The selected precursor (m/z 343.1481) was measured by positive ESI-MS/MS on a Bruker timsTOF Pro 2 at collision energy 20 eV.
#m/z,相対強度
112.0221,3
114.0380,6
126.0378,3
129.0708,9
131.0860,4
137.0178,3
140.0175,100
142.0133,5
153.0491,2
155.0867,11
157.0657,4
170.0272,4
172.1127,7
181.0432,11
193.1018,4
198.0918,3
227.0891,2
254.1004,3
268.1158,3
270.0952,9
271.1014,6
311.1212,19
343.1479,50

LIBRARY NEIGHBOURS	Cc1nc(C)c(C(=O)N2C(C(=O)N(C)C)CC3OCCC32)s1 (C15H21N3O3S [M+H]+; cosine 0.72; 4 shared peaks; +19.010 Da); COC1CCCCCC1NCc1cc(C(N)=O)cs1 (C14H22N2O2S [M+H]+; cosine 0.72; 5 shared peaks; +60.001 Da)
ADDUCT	[M+H]+
FORMULA	C19H22N2O2S
FRAGMENTS	311.1212 C18H19N2OS+, 181.0432 C8H9N2OS+, 172.1127 C12H14N+, 155.0867 C12H11+, 140.0175 C6H6NOS+, 131.0860 C10H11+, 129.0708 C10H9+, 114.0380 C5H8NS+
SMILES	COCc1nc(C)c(C(=O)NCC2C3CCc4ccccc4C32)s1
